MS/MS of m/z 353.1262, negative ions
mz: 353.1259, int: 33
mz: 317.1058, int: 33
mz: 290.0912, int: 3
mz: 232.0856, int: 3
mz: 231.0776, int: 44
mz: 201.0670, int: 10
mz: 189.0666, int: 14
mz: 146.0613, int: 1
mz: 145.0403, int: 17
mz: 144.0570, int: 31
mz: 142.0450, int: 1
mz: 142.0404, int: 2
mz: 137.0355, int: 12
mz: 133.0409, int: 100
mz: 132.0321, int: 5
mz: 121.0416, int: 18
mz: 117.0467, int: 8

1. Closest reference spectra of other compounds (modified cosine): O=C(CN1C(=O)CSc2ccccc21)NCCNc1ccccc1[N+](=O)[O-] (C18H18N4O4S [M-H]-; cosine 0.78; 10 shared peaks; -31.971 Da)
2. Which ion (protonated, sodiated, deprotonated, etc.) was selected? [M-H]-
3. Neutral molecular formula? C18H18N4O4
4. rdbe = 12
5. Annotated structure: O=C1CCc2cc(C(=O)NCCNc3ccccc3[N+](=O)[O-])ccc2N1
6. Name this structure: N-{2-[(2-nitrophenyl)amino]ethyl}-2-oxo-1,2,3,4-tetrahydroquinoline-6-carboxamide
7. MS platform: Bruker timsTOF Pro 2
8. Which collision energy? 20 eV
9. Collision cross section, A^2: 188.9
